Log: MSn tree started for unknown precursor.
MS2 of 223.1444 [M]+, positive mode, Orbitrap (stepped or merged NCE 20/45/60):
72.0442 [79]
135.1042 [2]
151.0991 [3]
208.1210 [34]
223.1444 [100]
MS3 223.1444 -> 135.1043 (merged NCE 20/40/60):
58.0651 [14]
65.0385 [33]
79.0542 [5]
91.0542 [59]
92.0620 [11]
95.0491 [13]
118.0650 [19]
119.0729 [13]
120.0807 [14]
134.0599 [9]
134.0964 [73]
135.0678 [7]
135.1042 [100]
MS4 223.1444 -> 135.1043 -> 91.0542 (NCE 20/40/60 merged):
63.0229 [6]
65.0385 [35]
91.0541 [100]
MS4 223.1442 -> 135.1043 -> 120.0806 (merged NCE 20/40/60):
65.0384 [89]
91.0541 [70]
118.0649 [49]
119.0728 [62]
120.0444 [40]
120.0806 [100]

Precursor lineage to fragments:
C12H19N2O2+ -(C3H6NO2)-> C9H13N+ -(C2H6N)-> C7H7+
C12H19N2O2+ -(C3H6NO2)-> C9H13N+ -(CH3)-> C8H10N+
formula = C12H19N2O2+
class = Benzenoids > Benzene and substituted derivatives > Phenoxy compounds
smiles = CN(C)C(=O)Oc1cccc([N+](C)(C)C)c1
name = Neostigmine
